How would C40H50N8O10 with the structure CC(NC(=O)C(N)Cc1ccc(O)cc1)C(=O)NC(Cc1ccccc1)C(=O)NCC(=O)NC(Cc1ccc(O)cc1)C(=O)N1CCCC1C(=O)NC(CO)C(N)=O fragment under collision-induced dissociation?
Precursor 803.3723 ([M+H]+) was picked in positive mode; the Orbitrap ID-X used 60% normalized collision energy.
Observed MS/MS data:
strong (>30%): 70.0649 [C4H8N+] 120.0806 [C8H10N+] 136.0756 [C8H10NO+]
medium (5-30%): 91.0540 [C7H7+] 119.0490 [C8H7O+] 146.0600 [C9H8NO+] 157.0972 [C7H13N2O2+] 162.0914 [C10H12NO+] 191.1182 [C11H15N2O+] 193.0974 [C10H13N2O2+] 254.1184
weak (<5%): 103.0539 [C8H7+]
